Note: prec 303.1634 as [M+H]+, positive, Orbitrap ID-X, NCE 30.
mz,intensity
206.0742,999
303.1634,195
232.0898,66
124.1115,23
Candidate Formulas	C15H24ClFN2O (0.0 ppm), C14H24FN2O2P (+0.6 ppm), C16H22N4S (-1.3 ppm), C10H21F3N4O3 (-1.5 ppm), C17H28Cl2 (-2.3 ppm); 10 CHNOPSFCl formulas within 5 ppm
Formula	C16H22N4S
Precursor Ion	C16H23N4S+
Fragments	232.0898 C12H14N3S+, 206.0742 C10H12N3S+
Rdbe	8
Smiles	CCc1cc2c(N3CCN(C4CCC4)CC3)ncnc2s1
